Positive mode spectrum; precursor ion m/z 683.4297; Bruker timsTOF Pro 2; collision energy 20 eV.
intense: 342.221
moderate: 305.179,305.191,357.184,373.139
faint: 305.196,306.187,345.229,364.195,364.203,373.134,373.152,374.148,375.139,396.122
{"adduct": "[2M+H]+", "neutral_mass": "341.2103", "formula": "C20H27N3O2"}
